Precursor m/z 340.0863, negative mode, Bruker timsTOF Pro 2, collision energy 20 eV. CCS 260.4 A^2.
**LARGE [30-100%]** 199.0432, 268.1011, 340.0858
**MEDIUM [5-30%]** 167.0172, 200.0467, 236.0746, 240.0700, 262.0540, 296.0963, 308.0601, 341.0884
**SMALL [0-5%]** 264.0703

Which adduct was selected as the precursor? [M-H]-
What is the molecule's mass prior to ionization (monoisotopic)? 341.0933
Formula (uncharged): C15H19NO6S
Elemental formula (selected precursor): C15H18NO6S-
Fragment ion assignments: 308.0601 C14H14NO5S-; 296.0963 C14H18NO4S-; 268.1011 C13H18NO3S-; 262.0540 C13H12NO3S-; 240.0700 C11H14NO3S-; 236.0746 C12H14NO2S-; 199.0432 C9H11O3S-; 167.0172 C8H7O2S-
Exam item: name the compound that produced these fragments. 1-[4-(2-methoxyethanesulfonyl)benzoyl]pyrrolidine-2-carboxylic acid
Give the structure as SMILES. COCCS(=O)(=O)c1ccc(C(=O)N2CCCC2C(=O)O)cc1
